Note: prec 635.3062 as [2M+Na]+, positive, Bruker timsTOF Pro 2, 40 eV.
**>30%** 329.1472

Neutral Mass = 306.1580
Formula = C16H22N2O4
Fragments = 329.1472 C16H22N2NaO4+
Rdbe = 7
